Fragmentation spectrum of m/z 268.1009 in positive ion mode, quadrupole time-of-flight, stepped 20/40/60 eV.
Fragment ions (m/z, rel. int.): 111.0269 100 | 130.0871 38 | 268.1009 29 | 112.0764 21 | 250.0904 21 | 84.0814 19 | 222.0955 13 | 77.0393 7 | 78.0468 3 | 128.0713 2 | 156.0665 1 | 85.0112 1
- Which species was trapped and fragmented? [M+H]+
- Assign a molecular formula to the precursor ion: C13H18NO3S+
- Give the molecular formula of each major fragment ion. 250.0904 C13H16NO2S+; 222.0955 C12H16NOS+; 130.0871 C6H12NO2+; 112.0764 C6H10NO+; 111.0269 C6H7S+; 84.0814 C5H10N+; 77.0393 C6H5+
- What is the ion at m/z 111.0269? C6H7S+
- Which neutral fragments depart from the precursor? H2O (water) to 250.0904; CH2O2 (formic acid (or H2O + CO)) to 222.0955
- Characteristic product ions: 84.0814 = tetrahydropyridinium (piperidine type)
- What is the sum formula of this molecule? C13H17NO3S
- RDB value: 6
- Structure, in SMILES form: O=C(O)C1CCCN(C(=O)C(C)c2cccs2)C1
